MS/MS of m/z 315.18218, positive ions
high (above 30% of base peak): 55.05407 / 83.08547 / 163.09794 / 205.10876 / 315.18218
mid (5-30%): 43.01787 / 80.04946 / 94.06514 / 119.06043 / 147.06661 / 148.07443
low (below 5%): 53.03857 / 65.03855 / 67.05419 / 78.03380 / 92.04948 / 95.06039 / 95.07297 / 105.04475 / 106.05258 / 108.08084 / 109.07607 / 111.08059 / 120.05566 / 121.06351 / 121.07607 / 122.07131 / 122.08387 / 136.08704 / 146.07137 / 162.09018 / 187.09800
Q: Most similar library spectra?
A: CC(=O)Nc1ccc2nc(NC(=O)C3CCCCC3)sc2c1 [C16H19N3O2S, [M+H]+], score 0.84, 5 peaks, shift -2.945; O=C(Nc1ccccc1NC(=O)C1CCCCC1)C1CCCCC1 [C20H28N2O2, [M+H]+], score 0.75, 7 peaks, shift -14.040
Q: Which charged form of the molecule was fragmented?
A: [M+H]+
Q: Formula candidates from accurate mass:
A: C9H24ClFN8O (+1.1 ppm), C14H23FN4O3 (-1.6 ppm), C17H22N4O2 (+2.0 ppm), C14H26ClF3N2 (+4.0 ppm); 14 CHNOPSFCl formulas within 5 ppm
Q: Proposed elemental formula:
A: C17H22N4O2
Q: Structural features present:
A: amide; pyridine
Q: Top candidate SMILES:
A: n1c(C)cc(C)c(-c2noc(C)n2)c1NC(=O)C1CCCCC1
Q: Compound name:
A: N-[4,6-DIMETHYL-3-(5-METHYL-1,2,4-OXADIAZOL-3-YL)PYRIDIN-2-YL]CYCLOHEXANECARBOXAMIDE
Q: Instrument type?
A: Orbitrap ID-X, MSn scans merged into one pseudo-MS2
Q: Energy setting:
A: NCE 20/30/40/60 merged
